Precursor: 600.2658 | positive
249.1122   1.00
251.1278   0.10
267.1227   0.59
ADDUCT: [M+NH4]+
FORMULA: C28H38O13
GROUPS: phenol, alcohol, methoxy, glycoside, benzene ring
SMILES: COc1cc(C2c3c(cc(OC)c(O)c3OC)CC(COC3OC(CO)C(O)C(O)C3O)C2CO)cc(OC)c1O
INSTRUMENT: Orbitrap ID-X
COLLISION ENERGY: NCE 15%
